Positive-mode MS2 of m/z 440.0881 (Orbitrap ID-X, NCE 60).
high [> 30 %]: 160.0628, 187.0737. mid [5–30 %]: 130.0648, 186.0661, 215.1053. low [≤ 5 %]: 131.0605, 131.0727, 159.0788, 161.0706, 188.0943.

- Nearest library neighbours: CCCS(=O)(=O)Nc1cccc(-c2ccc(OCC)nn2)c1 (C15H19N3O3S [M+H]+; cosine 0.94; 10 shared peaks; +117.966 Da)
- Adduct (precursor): [M+H]+
- So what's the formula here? C19H16F3N3O4S
- Formula, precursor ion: C19H17F3N3O4S+
- Can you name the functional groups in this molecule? aniline nitrogen, sulfonamide, benzene ring, trifluoromethyl
- Resolved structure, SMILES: CCOc1ccc(-c2cccc(NS(=O)(=O)c3ccc(OC(F)(F)F)cc3)c2)nn1
